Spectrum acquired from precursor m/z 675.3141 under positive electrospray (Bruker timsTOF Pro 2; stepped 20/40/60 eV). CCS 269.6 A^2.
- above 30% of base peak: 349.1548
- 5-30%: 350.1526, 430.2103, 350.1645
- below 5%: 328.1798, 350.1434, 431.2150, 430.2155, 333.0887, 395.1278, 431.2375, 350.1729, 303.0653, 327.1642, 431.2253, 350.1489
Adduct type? [2M+Na]+. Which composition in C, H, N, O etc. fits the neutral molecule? C19H22N2O3.
